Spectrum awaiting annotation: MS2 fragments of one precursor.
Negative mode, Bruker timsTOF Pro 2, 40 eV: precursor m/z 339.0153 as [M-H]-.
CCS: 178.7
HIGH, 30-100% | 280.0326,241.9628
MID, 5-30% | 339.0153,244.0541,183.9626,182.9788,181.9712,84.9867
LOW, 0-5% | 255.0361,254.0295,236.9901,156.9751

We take [M-H]-, so the intact neutral weighs 339.0153 + 1.0073 = 340.0226 Da.
Taking C13H13ClN4OS2 from the 134 candidates at 10 ppm (+1.9 ppm error, RDBE 9).
Main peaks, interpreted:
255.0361 C11H12ClN2OS-, loss of C2N2S
241.9628 C8H5ClN3S2-, loss of C5H7NO
183.9626 C7H3ClNOS-, loss of C6H9N3S
84.9867 C2HN2S-, loss of C11H11ClN2OS
Fragment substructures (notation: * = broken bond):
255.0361 *Sc1ccc(NC(=O)C2CCNC2)cc1Cl
241.9628 *Nc1ccc(Sc2nncs2)c(Cl)c1
183.9626 *Sc1ccc(NC(*)=O)cc1Cl
84.9867 *c1nncs1
Our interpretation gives N-[3-chloro-4-(1,3,4-thiadiazol-2-ylsulfanyl)phenyl]pyrrolidine-3-carboxamide (C13H13ClN4OS2): O=C(Nc1ccc(Sc2nncs2)c(Cl)c1)C1CCNC1
